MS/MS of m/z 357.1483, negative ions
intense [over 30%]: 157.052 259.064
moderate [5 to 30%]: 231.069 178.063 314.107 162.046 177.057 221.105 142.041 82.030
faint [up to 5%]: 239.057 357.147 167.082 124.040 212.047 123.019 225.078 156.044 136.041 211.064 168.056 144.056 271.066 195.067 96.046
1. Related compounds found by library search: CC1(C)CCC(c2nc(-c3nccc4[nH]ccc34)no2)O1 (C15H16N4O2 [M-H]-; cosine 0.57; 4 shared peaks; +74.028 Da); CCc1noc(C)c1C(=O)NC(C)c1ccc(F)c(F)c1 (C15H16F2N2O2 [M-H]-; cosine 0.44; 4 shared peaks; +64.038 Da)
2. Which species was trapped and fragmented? [M-H]-
3. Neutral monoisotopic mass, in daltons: 358.1554
4. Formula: C17H19FN6O2
5. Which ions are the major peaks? 314.107 C15H13FN5O2-, 259.064 C12H8FN4O2-, 231.069 C11H8FN4O-, 221.105 C10H13N4O2-, 178.063 C8H8N3O2-, 177.057 C8H6FN4-, 162.046 C8H5FN3-, 157.052 C8H5N4-
6. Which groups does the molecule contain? amide; lactam; tertiary amine; pyridine; pyrazole; aryl fluoride
7. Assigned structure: CN1CC(N2CC(C(=O)Nc3ccn(-c4ncccc4F)n3)CC2=O)C1
8. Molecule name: N-[1-(3-fluoropyridin-2-yl)-1H-pyrazol-3-yl]-1-(1-methylazetidin-3-yl)-5-oxopyrrolidine-3-carboxamide
9. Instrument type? Bruker timsTOF Pro 2
10. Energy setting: 40 eV
11. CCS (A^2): 194.0
